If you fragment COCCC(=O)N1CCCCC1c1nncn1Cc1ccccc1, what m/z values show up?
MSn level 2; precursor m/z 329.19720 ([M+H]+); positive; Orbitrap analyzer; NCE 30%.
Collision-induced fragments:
<pre>
84.08067:57 <C5H10N+>
91.05416:40 <C7H7+>
160.08687:100 <C9H10N3+>
170.11773:7 <C9H16NO2+>
243.16059:20 <C14H19N4+>
297.17099:3 <C17H21N4O+>
329.19738:4 <C18H25N4O2+>
</pre>
